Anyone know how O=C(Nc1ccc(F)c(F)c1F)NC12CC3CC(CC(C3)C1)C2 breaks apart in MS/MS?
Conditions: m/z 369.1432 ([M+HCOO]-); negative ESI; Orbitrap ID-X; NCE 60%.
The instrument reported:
major (above 30% of base peak): 146.0218 [C6H3F3N-]. moderate (5-30%): 44.9978. minor (below 5%): 106.0094 [C6HFN-].
